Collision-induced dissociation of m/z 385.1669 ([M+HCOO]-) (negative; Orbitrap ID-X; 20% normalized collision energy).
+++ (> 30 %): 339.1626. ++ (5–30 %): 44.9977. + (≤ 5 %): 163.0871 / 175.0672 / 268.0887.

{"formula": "C19H21FN4O", "fragments": "339.1626 C19H20FN4O-; 268.0887 C15H11FN3O-; 175.0672 C10H8FN2-", "smiles": "Cn1nc(-c2ccc(F)cc2)cc1C(=O)NCC#CCN1CCCC1"}
